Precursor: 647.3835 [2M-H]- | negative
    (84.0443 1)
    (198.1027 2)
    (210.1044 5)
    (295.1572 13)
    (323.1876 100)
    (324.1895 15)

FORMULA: C19H24N4O
RDBE: 10
SMILES: CC1(C(=O)N2CCC(c3cc(-c4ccncc4)[nH]n3)CC2)CCC1
NAME: 4-{3-[1-(1-methylcyclobutanecarbonyl)piperidin-4-yl]-1H-pyrazol-5-yl}pyridine
INSTRUMENT: Bruker timsTOF Pro 2
COLLISION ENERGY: 60 eV
CCS: 271.3
